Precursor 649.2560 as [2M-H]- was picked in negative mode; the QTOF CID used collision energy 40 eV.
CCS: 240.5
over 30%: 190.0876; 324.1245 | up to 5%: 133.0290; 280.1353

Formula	C19H19NO4
Smiles	O=C(O)CC1CCN(C(=O)Cc2ccc(O)cc2)c2ccccc21
